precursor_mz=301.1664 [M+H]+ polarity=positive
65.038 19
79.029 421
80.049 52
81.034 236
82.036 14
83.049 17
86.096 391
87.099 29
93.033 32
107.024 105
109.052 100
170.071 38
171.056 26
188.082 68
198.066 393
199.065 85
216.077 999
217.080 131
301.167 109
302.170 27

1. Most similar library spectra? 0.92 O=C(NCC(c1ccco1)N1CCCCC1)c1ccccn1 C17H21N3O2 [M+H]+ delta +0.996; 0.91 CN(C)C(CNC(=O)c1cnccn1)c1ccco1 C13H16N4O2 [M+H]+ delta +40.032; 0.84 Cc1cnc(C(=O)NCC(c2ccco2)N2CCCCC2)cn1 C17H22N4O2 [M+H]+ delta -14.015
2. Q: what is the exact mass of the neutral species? 300.1586
3. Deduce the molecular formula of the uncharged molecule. C16H20N4O2
4. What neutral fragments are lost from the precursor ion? C5H11N (piperidine) to 216.077
5. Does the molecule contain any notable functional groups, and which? amide, tertiary amine, piperidine, furan
6. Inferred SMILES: O=C(NCC(c1ccco1)N1CCCCC1)c1cnccn1
7. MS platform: Bruker timsTOF Pro 2
8. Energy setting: 20/40/60 eV combined
9. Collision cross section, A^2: 168.8
